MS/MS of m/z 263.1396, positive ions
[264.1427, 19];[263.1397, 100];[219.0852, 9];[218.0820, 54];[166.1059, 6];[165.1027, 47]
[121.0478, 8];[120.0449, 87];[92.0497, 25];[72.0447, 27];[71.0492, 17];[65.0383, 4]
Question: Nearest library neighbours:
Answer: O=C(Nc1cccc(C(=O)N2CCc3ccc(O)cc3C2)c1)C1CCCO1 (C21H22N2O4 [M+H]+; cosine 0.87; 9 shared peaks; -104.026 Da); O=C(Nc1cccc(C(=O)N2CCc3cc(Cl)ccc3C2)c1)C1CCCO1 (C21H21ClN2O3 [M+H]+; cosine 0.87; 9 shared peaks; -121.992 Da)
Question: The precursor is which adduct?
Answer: [M+H]+
Question: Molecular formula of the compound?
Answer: C14H18N2O3
Question: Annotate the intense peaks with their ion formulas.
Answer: 218.0820 C12H12NO3+; 165.1027 C9H13N2O+; 120.0449 C7H6NO+; 92.0497 C6H6N+; 72.0447 C3H6NO+
Question: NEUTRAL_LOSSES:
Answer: C2H7N (dimethylamine or ethylamine) to 218.0820
Question: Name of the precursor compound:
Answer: N-[4-(dimethylcarbamoyl)phenyl]oxolane-2-carboxamide
Question: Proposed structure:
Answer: CN(C)C(=O)c1ccc(NC(=O)C2CCCO2)cc1
Question: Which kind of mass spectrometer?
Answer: Bruker timsTOF Pro 2
Question: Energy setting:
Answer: 20/40/60 eV combined
Question: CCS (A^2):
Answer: 166.3
